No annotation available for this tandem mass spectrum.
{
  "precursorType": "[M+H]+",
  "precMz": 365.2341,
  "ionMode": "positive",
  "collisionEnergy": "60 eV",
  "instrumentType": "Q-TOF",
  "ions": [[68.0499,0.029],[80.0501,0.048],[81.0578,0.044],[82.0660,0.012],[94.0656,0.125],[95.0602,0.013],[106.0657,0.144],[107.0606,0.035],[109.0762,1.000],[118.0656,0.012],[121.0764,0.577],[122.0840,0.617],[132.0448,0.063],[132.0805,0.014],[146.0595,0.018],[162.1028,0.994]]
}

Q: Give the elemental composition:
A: C22H28N4O
Q: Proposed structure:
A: Cc1nn(CCC#N)c(C)c1CCC(=O)N1CCCCCc2ccccc21
